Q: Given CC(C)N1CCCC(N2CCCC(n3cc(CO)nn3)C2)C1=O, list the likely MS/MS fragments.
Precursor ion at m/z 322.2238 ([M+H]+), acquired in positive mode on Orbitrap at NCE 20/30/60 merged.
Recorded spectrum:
- tall: 193.1702 [C12H21N2+],223.1807 [C13H23N2O+]
- medium: 70.0651 [C4H8N+],82.0652 [C5H8N+],84.0808 [C5H10N+],112.1121 [C7H14N+],136.1122 [C9H14N+],322.2241 [C16H28N5O2+]
- short: 68.0495 [C4H6N+],83.0730 [C5H9N+],108.0809 [C7H10N+],110.0965 [C7H12N+],112.0759 [C6H10NO+],122.0965 [C8H12N+],124.1122 [C8H14N+],126.0915 [C7H12NO+],165.1389 [C10H17N2+],169.1338 [C9H17N2O+]
